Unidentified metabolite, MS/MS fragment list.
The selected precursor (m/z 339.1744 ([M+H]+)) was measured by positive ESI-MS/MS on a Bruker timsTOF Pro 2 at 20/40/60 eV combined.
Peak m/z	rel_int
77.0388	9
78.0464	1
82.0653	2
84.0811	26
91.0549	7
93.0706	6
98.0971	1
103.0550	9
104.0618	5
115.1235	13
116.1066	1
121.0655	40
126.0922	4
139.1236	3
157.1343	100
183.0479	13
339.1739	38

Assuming [M+H]+, what neutral mass results? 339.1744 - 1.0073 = 338.1671 Da.
Mass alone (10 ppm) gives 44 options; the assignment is C17H26N2O3S, error +2.1 ppm, RDBE 6.
Consistent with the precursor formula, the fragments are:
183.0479 C9H11O2S+, loss of C8H16N2O
157.1343 C8H17N2O+, loss of C9H10O2S
115.1235 C6H15N2+, loss of C11H12O3S
104.0618 C8H8+, loss of C9H19N2O3S
103.0550 C8H7+, loss of C9H20N2O3S
93.0706 C7H9+, loss of C10H18N2O3S
91.0549 C7H7+, loss of C10H20N2O3S; benzyl/tropylium
84.0811 C5H10N+, loss of C12H17NO3S
77.0388 C6H5+, loss of C11H22N2O3S; phenyl
Fragment-to-structure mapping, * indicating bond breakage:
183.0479 *C(C)c1ccc(S(C)(=O)=O)cc1
157.1343 *N(C)CC1CCN(C(C)=O)C1
115.1235 *N(C)CC1CCN(*)C1
104.0618 *c1ccc(C(*)C)cc1
Our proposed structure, CC(=O)N1CCC(CN(C)C(C)c2ccc(S(C)(=O)=O)cc2)C1, matches the formula C17H26N2O3S.
